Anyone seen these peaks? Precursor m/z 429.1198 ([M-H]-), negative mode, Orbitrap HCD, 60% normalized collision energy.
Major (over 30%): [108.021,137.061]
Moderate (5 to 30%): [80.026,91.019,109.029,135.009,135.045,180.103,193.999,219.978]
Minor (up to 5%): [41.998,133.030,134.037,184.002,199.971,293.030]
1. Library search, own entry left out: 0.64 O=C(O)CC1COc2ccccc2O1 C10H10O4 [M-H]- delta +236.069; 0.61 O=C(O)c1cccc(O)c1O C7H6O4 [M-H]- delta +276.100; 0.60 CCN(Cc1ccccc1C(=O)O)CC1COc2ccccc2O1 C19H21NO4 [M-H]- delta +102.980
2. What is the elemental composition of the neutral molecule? C20H22ClF3N2O3
3. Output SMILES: CCOc1cccc(OCCN(C)C)c1C(=O)Nc1ccc(Cl)c(C(F)(F)F)c1
